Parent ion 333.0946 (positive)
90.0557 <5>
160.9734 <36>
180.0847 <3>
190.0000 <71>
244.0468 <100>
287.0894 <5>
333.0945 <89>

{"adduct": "[M+H]+", "formula": "C13H20N2O4S2", "rdbe": "5", "smiles": "C(=O)(O)CN(C)C1CCN(S(=O)(=O)c2sccc2C)CC1", "instrument": "Bruker timsTOF Pro 2", "collision_energy": "20 eV", "ccs": "170.3"}
